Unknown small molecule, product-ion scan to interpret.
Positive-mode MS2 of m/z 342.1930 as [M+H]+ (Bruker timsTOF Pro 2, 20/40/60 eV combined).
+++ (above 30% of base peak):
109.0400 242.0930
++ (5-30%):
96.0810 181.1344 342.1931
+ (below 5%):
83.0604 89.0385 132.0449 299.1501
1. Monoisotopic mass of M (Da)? 341.1852
2. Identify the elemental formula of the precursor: C18H24N5O2+
3. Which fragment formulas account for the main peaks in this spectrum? 242.0930 C13H12N3O2+, 109.0400 C5H5N2O+
4. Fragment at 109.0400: C5H5N2O+
5. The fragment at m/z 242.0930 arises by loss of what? C5H12N2
6. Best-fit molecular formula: C18H23N5O2
7. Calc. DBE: 10
8. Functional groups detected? amide; tertiary amine; benzene ring; piperazine; pyrazole
9. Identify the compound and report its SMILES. C1CN(C)CCN1C(=O)c1ccc(CNC(=O)c2cnn(C)c2)cc1
10. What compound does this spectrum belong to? 1-methyl-N-{[4-(4-methylpiperazine-1-carbonyl)phenyl]methyl}-1H-pyrazole-4-carboxamide
